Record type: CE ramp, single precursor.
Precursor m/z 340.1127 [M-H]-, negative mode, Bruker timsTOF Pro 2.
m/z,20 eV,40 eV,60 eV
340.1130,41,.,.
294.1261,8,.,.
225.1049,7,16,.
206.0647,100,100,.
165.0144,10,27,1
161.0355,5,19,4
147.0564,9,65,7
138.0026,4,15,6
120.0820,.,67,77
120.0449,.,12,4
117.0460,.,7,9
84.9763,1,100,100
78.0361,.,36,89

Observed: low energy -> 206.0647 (C11H12NOS-) base peak; high energy -> 84.9763 (C3HOS-) base peak.
Fragments: 206.0647 C11H12NOS-, 165.0144 C7H5N2OS-, 161.0355 C8H5N2O2-, 147.0564 C8H7N2O-, 120.0820 C8H10N-, 120.0449 C7H6NO-, 84.9763 C3HOS-, 78.0361 C5H4N-
Formula: C18H19N3O2S
Smiles: Cc1cccc(NC(=O)C2CSCN2C(=O)c2ccncc2)c1C
